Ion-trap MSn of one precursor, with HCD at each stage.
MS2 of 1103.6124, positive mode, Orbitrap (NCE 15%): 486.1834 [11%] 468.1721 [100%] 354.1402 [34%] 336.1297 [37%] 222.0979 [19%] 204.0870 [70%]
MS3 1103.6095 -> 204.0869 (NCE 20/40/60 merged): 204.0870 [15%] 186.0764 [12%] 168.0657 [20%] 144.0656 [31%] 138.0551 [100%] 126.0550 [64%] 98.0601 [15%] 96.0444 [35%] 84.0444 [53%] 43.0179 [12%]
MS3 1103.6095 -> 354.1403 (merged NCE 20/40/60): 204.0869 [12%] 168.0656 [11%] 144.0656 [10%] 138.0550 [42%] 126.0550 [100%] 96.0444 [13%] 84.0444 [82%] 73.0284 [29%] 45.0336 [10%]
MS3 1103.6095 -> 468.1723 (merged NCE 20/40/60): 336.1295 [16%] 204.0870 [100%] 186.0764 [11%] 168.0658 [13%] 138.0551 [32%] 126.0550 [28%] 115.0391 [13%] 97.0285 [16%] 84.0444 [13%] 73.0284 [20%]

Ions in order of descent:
C54H91N2O21+ -(C36H61NO8)-> C18H30NO13+
Q: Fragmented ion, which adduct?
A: [M+NH4]+
Q: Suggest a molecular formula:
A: C54H87NO21
Q: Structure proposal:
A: CC(=O)NC1C(OC2CCC3(C)C(CCC4(C)C3CC=C3C5CC(C)(C)CCC5(C(=O)OC5OC(CO)C(O)C(O)C5O)CCC34C)C2(C)C)OC(COC2OCC(O)C(O)C2OC2OCC(O)C(O)C2O)C(O)C1O
